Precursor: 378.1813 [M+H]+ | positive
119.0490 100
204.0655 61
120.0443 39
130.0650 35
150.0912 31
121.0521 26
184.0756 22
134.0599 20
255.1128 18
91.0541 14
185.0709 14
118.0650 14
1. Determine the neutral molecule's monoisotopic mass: 377.1739
2. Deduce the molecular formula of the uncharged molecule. C22H23N3O3
3. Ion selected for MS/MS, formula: C22H24N3O3+
4. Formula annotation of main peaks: 255.1128 C15H15N2O2+, 150.0912 C9H12NO+, 134.0599 C8H8NO+, 130.0650 C9H8N+, 121.0521 C7H7NO+, 120.0443 C7H6NO+, 119.0490 C8H7O+, 91.0541 C7H7+
5. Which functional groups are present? amide, methoxy, aniline nitrogen, benzene ring, piperazine
6. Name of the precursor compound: 1-(2-methoxyphenyl)-4-{[5-(4-methylphenyl)-3-isoxazolyl]carbonyl}piperazine
7. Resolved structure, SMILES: COc1ccccc1N1CCN(C(=O)c2cc(-c3ccc(C)cc3)on2)CC1
8. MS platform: Orbitrap ID-X
9. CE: 60% (normalized)
